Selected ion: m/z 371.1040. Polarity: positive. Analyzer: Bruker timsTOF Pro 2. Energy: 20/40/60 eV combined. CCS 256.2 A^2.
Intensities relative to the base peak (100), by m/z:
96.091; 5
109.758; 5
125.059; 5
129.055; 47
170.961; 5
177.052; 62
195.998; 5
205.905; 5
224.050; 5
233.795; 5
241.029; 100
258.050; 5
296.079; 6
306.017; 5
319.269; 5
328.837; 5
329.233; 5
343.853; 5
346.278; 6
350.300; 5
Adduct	[M+H]+
Precursor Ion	C17H18F3N2O2S+
Fragments	306.017 C15H7F3NOS+, 296.079 C14H14F2N2OS+, 241.029 C12H8F3S+
Formula	C17H17F3N2O2S
Name	4-({5-[4-(trifluoromethyl)phenyl]thiophen-2-yl}methyl)morpholine-2-carboxamide
Smiles	c1cc(C(F)(F)F)ccc1-c1ccc(CN2CCOC(C(N)=O)C2)s1
